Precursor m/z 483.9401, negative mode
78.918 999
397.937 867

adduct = [M-H]-
formula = C18H17Br2NO5
smiles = CC(C)c1cc(Oc2c(Br)cc(NC(=O)CC(=O)O)cc2Br)ccc1O
name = Eprotirome
instrument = Orbitrap ID-X
collision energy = NCE 15/20/60 merged
